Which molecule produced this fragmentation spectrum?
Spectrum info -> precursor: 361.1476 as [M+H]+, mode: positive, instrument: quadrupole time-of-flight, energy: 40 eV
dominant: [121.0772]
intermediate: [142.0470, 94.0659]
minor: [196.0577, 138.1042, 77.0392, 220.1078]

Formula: C18H18F2N4O2
Smiles: O=C(NC1CCc2[nH]ncc2C1)C1CC(=O)N(c2ccc(F)cc2F)C1
Name: 1-(2,4-difluorophenyl)-5-oxo-N-(4,5,6,7-tetrahydro-1H-indazol-5-yl)pyrrolidine-3-carboxamide
